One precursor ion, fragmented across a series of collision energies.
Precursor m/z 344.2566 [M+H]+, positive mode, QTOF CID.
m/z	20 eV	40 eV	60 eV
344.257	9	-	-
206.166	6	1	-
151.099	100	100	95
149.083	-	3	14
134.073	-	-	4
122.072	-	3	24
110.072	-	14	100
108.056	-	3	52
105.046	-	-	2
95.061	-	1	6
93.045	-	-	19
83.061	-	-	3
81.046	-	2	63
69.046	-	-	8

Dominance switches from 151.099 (C7H11N4+) to 110.072 (C5H8N3+) across the collision energy range.
Q: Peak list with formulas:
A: 151.099 C7H11N4+; 149.083 C7H9N4+; 122.072 C6H8N3+; 110.072 C5H8N3+; 108.056 C5H6N3+; 93.045 C5H5N2+; 81.046 C4H5N2+
Q: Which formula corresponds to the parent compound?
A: C18H29N7
Q: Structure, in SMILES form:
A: CCN1CCCC(CN(C)Cc2nccc(N)n2)C1c1cnn(C)c1
Q: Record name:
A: 2-[({[(2R,3S)-1-ethyl-2-(1-methyl-1H-pyrazol-4-yl)piperidin-3-yl]methyl}(methyl)amino)methyl]pyrimidin-4-amine
